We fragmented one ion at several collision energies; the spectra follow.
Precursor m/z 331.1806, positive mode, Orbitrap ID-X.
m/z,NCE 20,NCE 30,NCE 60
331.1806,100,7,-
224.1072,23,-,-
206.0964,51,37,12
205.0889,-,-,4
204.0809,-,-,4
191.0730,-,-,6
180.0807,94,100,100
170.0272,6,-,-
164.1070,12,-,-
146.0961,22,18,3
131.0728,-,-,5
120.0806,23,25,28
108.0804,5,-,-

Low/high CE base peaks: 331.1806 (C22H23N2O+) / 180.0807 (C13H10N+).
Give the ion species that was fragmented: [M+H]+. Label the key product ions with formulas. 224.1072 C15H14NO+, 206.0964 C15H12N+, 180.0807 C13H10N+, 164.1070 C10H14NO+, 146.0961 C10H12N+, 120.0806 C8H10N+. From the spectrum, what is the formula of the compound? C22H22N2O. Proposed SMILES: c1cc(NCC(O)Cn2c3ccccc3c3ccccc32)ccc1C.
